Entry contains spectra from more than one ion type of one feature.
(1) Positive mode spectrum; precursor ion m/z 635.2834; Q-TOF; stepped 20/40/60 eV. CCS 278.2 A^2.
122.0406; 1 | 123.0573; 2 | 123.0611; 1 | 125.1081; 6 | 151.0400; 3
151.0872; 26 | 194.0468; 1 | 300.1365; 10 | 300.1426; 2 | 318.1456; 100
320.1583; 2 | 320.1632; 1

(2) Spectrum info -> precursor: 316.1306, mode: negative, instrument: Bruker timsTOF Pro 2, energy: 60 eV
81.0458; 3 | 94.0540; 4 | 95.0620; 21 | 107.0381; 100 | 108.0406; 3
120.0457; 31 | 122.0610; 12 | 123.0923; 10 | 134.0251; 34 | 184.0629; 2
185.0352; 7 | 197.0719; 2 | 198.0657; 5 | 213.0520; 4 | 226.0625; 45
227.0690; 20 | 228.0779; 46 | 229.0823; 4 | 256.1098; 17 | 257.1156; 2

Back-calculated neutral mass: 317.1381 from 635.2834 as [2M+H]+; 317.1379 from 316.1306 as [M-H]-.
Q: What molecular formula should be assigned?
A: C16H19N3O4
Q: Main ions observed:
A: from the [2M+H]+ precursor, 318.1456 C16H20N3O4+; 151.0872 C8H11N2O+; 125.1081 C7H13N2+
Q: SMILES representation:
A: CCn1nc(C)c(C(=O)Nc2ccc(C(=O)O)c(OC)c2)c1C
